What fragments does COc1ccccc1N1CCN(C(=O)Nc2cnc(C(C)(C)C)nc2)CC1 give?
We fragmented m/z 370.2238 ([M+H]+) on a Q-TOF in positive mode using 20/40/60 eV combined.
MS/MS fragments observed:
mz 120.045 abund 0.03 (C7H6NO+); mz 122.035 abund 0.04 (C5H4N3O+); mz 148.051 abund 0.04 (C7H6N3O+); mz 150.092 abund 0.08 (C9H12NO+); mz 162.066 abund 0.04 (C8H8N3O+); mz 163.075 abund 0.15; mz 178.098 abund 1.00 (C9H12N3O+); mz 193.134 abund 0.47 (C11H17N2O+)
Collision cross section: 205.4
